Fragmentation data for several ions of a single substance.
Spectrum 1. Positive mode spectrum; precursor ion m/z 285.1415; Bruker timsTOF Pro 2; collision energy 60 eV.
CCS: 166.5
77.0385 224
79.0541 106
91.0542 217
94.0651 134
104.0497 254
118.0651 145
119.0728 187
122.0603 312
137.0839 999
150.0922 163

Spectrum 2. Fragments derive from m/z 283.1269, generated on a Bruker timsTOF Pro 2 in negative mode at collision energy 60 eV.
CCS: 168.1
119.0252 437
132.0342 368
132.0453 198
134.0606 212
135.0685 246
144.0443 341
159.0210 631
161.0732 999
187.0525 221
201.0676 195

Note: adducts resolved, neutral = 284.1342 from 285.1415 as [M+H]+; 284.1342 from 283.1269 as [M-H]-.
1. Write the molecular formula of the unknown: C14H18F2N2O2
2. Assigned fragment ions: from the [M-H]- precursor, 201.0676 C11H9N2O2-, 144.0443 C9H6NO-, 135.0685 C8H9NO-, 134.0606 C8H8NO-, 132.0453 C8H6NO-
3. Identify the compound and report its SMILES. FC(F)CN(C(=O)c1cc(O)nc(C(C)C)c1)C1CC1
